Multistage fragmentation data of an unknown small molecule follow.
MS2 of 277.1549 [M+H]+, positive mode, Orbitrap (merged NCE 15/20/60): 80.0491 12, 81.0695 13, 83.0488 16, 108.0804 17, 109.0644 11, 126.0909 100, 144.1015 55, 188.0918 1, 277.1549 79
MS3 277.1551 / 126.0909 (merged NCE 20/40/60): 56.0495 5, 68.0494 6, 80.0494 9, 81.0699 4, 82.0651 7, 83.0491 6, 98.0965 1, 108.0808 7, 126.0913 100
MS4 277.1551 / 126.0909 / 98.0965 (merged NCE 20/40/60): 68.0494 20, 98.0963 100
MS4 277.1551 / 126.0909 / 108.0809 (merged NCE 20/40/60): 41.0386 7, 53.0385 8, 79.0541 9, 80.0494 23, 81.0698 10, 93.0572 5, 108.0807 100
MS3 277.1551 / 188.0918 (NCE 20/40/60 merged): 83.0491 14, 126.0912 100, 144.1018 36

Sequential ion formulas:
C15H21N2O3+, minus C8H9NO2 gives C7H12NO+, minus CO gives C6H12N+
C15H21N2O3+, minus C8H9NO2 gives C7H12NO+, minus H2O gives C7H10N+
- Elemental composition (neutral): C15H20N2O3
- Enter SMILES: c1(NC(=O)N2CCCC(CC(=O)O)C2)cccc(C)c1
